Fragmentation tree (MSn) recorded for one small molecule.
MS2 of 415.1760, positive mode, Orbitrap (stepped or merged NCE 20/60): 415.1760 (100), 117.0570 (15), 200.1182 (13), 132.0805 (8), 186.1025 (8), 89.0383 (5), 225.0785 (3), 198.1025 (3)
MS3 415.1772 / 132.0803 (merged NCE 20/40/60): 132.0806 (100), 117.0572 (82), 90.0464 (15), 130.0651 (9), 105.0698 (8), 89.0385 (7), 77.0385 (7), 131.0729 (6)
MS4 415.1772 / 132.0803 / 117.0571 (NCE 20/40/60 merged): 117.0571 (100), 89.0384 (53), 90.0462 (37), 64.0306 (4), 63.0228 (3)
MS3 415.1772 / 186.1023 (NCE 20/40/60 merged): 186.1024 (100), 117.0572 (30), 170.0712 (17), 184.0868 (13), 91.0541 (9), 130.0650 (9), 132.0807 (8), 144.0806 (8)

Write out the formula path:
C24H23N4O3+, minus C13H11NO3 gives C11H12N3+
Question: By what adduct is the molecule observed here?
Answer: [M+H]+
Question: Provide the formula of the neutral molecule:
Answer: C24H22N4O3
Question: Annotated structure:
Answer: Cc1ccc(-n2ccnc2N2CCN(C(=O)c3cc(=O)c4ccccc4o3)CC2)cc1
